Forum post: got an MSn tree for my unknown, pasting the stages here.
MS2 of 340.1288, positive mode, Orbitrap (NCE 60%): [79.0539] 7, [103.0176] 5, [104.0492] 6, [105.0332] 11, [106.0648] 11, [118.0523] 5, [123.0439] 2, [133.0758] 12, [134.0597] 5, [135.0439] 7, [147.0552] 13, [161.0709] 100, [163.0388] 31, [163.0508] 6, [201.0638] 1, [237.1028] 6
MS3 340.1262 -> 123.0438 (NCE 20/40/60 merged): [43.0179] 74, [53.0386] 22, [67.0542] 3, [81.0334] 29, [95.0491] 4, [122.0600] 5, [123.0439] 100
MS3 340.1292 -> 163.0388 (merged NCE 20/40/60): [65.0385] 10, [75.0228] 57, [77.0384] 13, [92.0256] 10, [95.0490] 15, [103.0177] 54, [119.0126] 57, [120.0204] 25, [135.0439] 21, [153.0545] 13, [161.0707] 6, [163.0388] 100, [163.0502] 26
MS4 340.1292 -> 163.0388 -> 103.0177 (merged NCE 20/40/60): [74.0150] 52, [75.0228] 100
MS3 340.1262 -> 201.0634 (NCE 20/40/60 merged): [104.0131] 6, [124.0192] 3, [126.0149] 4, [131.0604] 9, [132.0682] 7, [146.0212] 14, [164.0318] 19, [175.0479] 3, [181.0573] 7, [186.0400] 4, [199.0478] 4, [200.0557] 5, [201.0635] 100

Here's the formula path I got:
C18H18N3O4+ -(C11H11N3O2)-> C7H7O2+
C18H18N3O4+ -(C9H11N3O)-> C9H7O3+ -(C2H4O2)-> C7H3O+
Adduct: [M+H]+
Formula: C18H17N3O4
Smiles: COC(=O)c1ccc(C(=O)NCc2ccc(-c3ccnn3C)o2)cc1
